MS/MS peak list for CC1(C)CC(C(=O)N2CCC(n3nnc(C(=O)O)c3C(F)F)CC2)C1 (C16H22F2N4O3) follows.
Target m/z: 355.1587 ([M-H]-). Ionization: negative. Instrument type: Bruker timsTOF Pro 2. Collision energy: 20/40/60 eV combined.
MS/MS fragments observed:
INTENSE: [311.1694 [C15H21F2N4O-]]
MODERATE: [104.0514; 124.0575; 126.0929 [C7H12NO-]; 144.0633; 243.1506]
FAINT: [133.0766; 187.0872]
Collision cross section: 197.0
